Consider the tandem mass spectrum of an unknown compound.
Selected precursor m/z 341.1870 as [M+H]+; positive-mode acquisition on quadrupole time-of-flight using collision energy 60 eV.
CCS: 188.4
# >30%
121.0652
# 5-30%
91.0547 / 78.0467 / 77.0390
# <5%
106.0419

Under [M+H]+, neutral M equals 341.1870 - 1.0073 = 340.1797 Da.
41 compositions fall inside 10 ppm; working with C20H24N2O3 (+3.0 ppm; RDBE 10).
My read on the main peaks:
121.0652 C8H9O+, loss of C12H16N2O2; methoxybenzyl
106.0419 C7H6O+, loss of C13H19N2O2
91.0547 C7H7+, loss of C13H18N2O3; benzyl/tropylium
78.0467 C6H6+, loss of C14H19N2O3
77.0390 C6H5+, loss of C14H20N2O3; phenyl
These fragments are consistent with 1-[2-(furan-2-yl)cyclopropanecarbonyl]-4-[(4-methoxyphenyl)methyl]piperazine, C20H24N2O3 (c1cc(OC)ccc1CN1CCN(C(=O)C2CC2c2ccco2)CC1).
